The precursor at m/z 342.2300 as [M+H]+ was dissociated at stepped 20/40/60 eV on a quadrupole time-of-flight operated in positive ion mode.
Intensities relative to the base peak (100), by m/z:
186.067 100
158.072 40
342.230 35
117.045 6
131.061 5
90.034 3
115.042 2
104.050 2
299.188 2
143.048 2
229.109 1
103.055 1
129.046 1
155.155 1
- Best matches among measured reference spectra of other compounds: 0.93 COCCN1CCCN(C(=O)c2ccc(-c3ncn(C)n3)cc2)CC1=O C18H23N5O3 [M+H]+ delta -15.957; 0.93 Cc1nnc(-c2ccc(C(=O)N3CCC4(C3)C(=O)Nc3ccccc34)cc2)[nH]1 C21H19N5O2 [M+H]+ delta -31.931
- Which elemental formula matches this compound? C19H27N5O
- Structural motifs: amide; tertiary amine; benzene ring; piperazine
- Best-matching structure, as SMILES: C(CC(C)C)N1CCN(C(=O)c2ccc(-c3ncn(C)n3)cc2)CC1
